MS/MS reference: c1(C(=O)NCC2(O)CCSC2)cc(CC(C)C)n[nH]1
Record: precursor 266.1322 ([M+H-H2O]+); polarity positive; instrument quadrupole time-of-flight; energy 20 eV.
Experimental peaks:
99.027	100	C5H7S+
151.087	57	C8H11N2O+
168.113	7	C8H14N3O+
180.114	38	C9H14N3O+
266.132	35	C13H20N3OS+
Collision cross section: 166.8
